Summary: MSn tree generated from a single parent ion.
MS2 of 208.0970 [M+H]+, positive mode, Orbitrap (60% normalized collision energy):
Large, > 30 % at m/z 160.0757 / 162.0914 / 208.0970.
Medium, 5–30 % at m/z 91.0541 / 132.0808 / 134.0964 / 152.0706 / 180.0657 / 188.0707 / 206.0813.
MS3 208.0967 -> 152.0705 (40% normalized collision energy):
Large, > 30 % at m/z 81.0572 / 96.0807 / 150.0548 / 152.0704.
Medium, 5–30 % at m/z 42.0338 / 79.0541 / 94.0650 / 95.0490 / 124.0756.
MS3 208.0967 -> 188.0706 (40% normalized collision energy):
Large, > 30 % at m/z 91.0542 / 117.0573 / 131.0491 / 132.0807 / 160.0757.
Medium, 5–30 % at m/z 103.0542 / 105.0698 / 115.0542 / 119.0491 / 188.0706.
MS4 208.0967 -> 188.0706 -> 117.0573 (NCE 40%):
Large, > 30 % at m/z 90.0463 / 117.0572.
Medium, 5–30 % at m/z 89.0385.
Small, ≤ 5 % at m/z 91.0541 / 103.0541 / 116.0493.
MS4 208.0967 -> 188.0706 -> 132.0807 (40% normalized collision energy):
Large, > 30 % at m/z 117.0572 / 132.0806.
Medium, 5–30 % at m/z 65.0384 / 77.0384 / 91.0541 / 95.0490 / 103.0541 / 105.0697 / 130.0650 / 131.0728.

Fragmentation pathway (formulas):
C11H14NO3+ -(C3H4O)-> C8H10NO2+
C11H14NO3+ -(H4O)-> C11H10NO2+ -(C3H3O2)-> C8H7N+
C11H14NO3+ -(H4O)-> C11H10NO2+ -(C2O2)-> C9H10N+
From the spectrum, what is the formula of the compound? C11H13NO3. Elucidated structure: OC(=O)c1cn(C)c(=O)c2c1CCCC2. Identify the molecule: 2-methyl-1-oxo-1,2,5,6,7,8-hexahydroisoquinoline-4-carboxylic acid.
